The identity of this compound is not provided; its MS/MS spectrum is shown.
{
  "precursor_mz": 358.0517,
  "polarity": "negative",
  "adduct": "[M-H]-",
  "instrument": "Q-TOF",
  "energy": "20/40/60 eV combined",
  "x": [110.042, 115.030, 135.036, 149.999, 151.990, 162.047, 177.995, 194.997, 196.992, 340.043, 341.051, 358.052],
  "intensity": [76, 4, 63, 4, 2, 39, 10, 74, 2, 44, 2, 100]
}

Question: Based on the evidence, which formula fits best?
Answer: C16H11ClFN5O2
Question: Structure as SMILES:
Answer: NC(=O)c1ccc(Cl)cc1NC(=O)c1cnn(-c2ccc(F)cc2)n1
Question: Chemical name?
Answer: N-(2-carbamoyl-5-chlorophenyl)-2-(4-fluorophenyl)-2H-1,2,3-triazole-4-carboxamide
